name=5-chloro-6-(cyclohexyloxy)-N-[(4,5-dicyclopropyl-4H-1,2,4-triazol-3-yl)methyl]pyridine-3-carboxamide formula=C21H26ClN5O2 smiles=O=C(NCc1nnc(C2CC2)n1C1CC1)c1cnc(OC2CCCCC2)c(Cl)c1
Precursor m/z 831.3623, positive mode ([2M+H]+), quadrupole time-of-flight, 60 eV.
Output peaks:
155.9849  0.06 | 162.1037  0.05 | 179.1285  0.19 | 334.1061  1.00 | 416.1850  0.38
